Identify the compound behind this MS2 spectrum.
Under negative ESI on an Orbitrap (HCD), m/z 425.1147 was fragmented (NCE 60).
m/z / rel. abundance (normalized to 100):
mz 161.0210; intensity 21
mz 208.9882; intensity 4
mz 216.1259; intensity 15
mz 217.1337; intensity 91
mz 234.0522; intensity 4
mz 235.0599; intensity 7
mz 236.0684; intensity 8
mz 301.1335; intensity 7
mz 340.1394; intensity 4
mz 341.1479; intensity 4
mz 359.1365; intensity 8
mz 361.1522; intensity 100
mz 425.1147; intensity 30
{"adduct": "[M-H]-", "formula": "C20H21F3N2O3S", "smiles": "O=C(c1ccc(NS(=O)(=O)c2cccc(C(F)(F)F)c2)cc1)N1CCCCCC1"}
